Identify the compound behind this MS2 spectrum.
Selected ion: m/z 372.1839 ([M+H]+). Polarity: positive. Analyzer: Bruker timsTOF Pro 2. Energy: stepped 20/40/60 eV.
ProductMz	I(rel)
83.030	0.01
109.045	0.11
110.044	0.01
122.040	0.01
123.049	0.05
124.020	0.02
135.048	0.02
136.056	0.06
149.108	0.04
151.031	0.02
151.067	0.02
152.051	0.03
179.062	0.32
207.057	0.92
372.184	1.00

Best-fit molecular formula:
C19H22FN5O2
Give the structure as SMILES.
O=C(c1cc(N2CCNC2=O)ccc1F)N1CCC(Cc2ncc[nH]2)CC1
